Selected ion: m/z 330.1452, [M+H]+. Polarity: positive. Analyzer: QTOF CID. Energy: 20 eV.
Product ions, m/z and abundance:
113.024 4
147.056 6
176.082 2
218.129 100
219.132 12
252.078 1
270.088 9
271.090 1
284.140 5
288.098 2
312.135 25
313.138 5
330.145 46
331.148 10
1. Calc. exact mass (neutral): 329.1376
2. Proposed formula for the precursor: C17H20N3O4+
3. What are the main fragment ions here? 312.135 C17H18N3O3+; 270.088 C14H12N3O3+; 218.129 C12H16N3O+
4. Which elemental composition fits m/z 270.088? C14H12N3O3+
5. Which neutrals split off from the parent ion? H2O (water) to 312.135
6. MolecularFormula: C17H19N3O4
7. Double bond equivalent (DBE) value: 10
8. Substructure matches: carboxylic acid, amide, benzene ring, pyrimidine
9. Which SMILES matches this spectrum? CC(C)N(Cc1nc2ccccc2c(=O)[nH]1)C(=O)C1CC1C(=O)O
